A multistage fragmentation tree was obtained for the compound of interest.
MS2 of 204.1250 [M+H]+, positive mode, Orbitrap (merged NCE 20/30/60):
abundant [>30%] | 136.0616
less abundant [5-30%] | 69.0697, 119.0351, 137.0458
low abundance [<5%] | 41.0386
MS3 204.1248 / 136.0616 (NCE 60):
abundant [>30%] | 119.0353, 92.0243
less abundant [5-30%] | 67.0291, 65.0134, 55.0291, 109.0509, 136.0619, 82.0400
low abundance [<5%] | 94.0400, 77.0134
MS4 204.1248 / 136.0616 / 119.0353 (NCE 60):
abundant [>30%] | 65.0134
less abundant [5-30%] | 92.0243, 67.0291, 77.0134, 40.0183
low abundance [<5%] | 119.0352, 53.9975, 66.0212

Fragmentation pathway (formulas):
C10H14N5+, minus C5H8 gives C5H6N5+, minus H3N gives C5H3N4+
Question: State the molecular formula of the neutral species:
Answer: C10H13N5
Question: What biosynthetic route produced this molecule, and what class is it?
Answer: Alkaloids; Pseudoalkaloids; Purine alkaloids
Question: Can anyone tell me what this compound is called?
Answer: Triacanthine
Question: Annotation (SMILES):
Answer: CC(C)=CCn1cnc(N)c2ncnc1-2
Question: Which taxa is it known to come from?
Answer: Sphaerophysa salsula, Gleditsia triacanthos, Bridelia balansae
